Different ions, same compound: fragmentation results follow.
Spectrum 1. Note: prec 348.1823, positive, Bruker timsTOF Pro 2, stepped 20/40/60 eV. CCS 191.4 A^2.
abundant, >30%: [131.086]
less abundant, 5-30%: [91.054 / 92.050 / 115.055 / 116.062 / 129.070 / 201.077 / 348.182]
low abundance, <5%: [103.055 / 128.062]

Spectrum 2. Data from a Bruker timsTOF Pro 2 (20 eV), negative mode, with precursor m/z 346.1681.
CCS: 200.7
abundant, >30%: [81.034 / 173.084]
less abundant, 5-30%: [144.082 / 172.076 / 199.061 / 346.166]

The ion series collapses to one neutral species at 347.1750 from 348.1823 as [M+H]+, 347.1754 from 346.1681 as [M-H]-.
{"formula": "C20H21N5O", "fragments": "from the [M+H]+ precursor, 201.077 C10H9N4O+, 131.086 C10H11+, 116.062 C9H8+, 92.050 C6H6N+, 91.054 C7H7+", "smiles": "c1(C2CC2)ccc(CNC(=O)Nc2cnn(Cc3ccccn3)c2)cc1", "name": "1-[(4-cyclopropylphenyl)methyl]-3-{1-[(pyridin-2-yl)methyl]-1H-pyrazol-4-yl}urea"}
